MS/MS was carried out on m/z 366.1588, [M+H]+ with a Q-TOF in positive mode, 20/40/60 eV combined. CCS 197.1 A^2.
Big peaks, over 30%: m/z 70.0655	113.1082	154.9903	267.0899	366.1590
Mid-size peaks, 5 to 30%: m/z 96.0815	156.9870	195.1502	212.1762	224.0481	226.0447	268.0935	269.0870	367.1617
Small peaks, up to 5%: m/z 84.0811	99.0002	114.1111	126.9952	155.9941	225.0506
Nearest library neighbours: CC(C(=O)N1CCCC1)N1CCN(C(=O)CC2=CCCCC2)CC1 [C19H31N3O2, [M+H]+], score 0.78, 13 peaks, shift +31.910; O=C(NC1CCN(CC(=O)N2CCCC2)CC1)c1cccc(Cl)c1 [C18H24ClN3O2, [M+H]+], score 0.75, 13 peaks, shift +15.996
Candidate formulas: C18H24ClN3O3 (+2.5 ppm), C11H26F3N5OS2 (-4.3 ppm), C21H20FN3O2 (-6.7 ppm), C14H20ClN9O (+9.8 ppm), C9H25F2N7O2S2 (+9.9 ppm); 72 CHNOPSFCl formulas within 10 ppm
Anyone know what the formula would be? C18H24ClN3O3
Precursor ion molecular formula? C18H25ClN3O3+
Label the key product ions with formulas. 267.0899 C13H16ClN2O2+; 113.1082 C6H13N2+; 70.0655 C4H8N+
In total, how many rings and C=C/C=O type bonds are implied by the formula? 8
Structure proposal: O=C(NC1CCN(CC(=O)N2CCCC2)CC1)c1cc(Cl)ccc1O
Title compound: 5-chloro-2-hydroxy-N-{1-[2-oxo-2-(pyrrolidin-1-yl)ethyl]piperidin-4-yl}benzamide
